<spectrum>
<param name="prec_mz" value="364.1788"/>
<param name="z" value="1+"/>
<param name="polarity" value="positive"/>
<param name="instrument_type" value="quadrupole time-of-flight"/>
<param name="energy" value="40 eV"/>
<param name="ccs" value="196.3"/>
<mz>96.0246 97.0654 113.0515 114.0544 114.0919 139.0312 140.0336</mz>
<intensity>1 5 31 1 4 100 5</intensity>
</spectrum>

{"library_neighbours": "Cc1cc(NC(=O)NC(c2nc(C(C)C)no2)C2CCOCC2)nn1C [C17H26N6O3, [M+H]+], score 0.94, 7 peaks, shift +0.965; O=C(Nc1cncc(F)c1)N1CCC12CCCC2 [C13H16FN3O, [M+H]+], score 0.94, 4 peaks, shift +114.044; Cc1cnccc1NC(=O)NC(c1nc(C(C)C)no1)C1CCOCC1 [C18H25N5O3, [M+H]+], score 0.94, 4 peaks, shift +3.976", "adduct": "[M+H]+", "formula": "C17H22FN5O3", "precursor_ion": "C17H23FN5O3+", "fragments": "139.0312 C6H4FN2O+; 114.0919 C6H12NO+; 113.0515 C5H6FN2+; 97.0654 C6H9O+", "smiles": "c1(C(NC(=O)Nc2ccncc2F)C2CCOCC2)nc(C(C)C)no1", "name": "3-(3-fluoropyridin-4-yl)-1-[(oxan-4-yl)[3-(propan-2-yl)-1,2,4-oxadiazol-5-yl]methyl]urea"}
